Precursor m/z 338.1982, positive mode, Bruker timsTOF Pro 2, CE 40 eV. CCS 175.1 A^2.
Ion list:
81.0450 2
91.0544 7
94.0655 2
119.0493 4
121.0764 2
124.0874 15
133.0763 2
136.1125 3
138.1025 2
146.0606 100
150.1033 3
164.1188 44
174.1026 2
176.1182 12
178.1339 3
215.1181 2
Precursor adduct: [M+H]+. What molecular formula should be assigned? C19H23N5O. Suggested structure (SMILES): c1cc(C2CCCN2Cc2ccc(OC)c(C#N)c2)nnc1N(C)C.
